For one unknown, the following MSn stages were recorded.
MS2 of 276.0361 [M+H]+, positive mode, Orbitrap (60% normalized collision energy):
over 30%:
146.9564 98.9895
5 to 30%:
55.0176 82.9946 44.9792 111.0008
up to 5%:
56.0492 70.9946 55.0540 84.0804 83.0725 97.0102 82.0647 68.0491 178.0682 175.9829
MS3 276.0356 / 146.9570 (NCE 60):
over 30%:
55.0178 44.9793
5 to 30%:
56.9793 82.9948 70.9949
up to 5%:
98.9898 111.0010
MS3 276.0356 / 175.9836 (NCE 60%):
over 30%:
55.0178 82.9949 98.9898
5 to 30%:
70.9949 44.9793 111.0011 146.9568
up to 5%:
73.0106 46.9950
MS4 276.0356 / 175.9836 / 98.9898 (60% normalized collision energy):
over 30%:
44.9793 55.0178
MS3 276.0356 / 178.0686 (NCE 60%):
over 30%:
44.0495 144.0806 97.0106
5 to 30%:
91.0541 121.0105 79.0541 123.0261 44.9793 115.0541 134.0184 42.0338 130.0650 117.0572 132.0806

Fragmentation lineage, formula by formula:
C10H14NO4S2+, minus C6H11NO2 gives C4H3O2S2+
C10H14NO4S2+, minus C5H8O2 gives C5H6NO2S2+
FORMULA: C10H13NO4S2
SMILES: O=C(O)C1CCCN(S(=O)(=O)c2cccs2)C1
